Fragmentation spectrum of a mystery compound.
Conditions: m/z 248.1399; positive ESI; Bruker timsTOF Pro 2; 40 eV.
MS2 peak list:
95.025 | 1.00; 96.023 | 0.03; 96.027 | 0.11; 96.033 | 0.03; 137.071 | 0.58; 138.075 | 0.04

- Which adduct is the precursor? [M+H-CH3OH]+
- Chemical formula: C14H21N3O3
- Molecular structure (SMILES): COC(=O)C1CCCCN1C(=O)c1ccn(C(C)C)n1
